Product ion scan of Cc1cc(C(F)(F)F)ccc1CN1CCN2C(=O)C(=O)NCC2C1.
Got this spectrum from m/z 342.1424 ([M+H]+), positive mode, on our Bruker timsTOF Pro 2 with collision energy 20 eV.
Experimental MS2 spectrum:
[
• moz = 168.0771 int = 6 ion = C7H10N3O2+
• moz = 170.0927 int = 60 ion = C7H12N3O2+
• moz = 173.0577 int = 100 ion = C9H8F3+
• moz = 322.1357 int = 3 ion = C16H18F2N3O2+
• moz = 342.1427 int = 54 ion = C16H19F3N3O2+
]
CCS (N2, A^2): 183.6
